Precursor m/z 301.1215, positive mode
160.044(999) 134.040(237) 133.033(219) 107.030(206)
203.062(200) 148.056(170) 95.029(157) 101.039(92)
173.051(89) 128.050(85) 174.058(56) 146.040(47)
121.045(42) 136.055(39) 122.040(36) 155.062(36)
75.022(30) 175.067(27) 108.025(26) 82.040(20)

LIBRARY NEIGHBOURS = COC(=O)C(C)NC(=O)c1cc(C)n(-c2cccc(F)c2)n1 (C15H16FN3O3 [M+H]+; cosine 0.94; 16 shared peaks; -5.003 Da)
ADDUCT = [M+H]+
FORMULA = C14H13FN6O
SMILES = Cc1cc(C(=O)NCc2nnc[nH]2)nn1-c1cccc(F)c1
INSTRUMENT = Bruker timsTOF Pro 2
COLLISION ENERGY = 60 eV
CCS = 175.3
